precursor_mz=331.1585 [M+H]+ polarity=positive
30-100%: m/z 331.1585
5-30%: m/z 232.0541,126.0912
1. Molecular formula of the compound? C17H22N4OS
2. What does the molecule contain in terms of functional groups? amide; pyridine; piperidine; thiazole
3. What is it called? 4-METHYL-N-[4-METHYL-5-(4-METHYLPIPERIDINE-1-CARBONYL)-1,3-THIAZOL-2-YL]PYRIDIN-2-AMINE
4. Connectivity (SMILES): Cc1ccnc(Nc2nc(C)c(C(=O)N3CCC(C)CC3)s2)c1
5. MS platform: Orbitrap ID-X
6. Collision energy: NCE 20
